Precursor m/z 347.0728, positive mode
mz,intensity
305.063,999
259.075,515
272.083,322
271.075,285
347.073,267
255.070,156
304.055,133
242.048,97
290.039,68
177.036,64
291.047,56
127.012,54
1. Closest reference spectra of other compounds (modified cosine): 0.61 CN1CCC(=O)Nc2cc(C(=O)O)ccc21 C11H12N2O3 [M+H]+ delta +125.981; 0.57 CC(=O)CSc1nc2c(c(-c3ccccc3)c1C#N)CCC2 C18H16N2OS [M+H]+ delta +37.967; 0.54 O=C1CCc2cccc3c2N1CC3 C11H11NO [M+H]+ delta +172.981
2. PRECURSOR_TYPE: [M+H]+
3. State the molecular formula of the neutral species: C16H15ClN4OS
4. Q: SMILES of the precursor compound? CC(=O)CSc1nnc(C)c2c(C)n(-c3ccccc3Cl)nc12
5. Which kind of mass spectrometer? Orbitrap ID-X
6. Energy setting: NCE 45
